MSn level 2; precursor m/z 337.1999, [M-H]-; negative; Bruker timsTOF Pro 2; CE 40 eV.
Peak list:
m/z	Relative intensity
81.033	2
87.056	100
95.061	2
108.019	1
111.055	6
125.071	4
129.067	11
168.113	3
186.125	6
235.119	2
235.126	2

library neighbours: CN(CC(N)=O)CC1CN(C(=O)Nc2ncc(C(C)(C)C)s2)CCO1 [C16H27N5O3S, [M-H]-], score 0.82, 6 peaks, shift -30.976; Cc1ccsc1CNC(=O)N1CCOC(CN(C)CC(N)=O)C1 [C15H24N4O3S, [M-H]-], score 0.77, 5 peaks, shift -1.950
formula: C15H26N6O3
smiles: CC(C)n1ccc(NC(=O)N2CCOC(CN(C)CC(N)=O)C2)n1
